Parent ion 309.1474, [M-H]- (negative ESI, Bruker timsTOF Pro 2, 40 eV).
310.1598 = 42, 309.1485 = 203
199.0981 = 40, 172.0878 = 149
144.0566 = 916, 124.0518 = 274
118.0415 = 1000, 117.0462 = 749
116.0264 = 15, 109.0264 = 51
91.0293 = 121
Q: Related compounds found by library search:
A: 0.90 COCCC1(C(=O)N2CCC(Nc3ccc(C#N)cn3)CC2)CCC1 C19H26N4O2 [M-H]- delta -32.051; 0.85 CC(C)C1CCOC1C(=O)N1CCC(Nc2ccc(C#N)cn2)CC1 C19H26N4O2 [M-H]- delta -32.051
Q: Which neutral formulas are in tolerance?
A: C8H20ClFN10 (+0.6 ppm), C16H18N6O (+1.5 ppm), C15H22N2O5 (+5.8 ppm), C12H24ClFN4O2 (-8.1 ppm); 31 CHNOPSFCl formulas within 10 ppm
Q: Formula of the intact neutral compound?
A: C16H18N6O
Q: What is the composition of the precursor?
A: C16H17N6O-
Q: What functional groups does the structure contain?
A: nitrile; pyridine; piperidine
Q: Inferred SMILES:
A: Cn1ccnc(N2CCC(Nc3ccc(C#N)cn3)CC2)c1=O
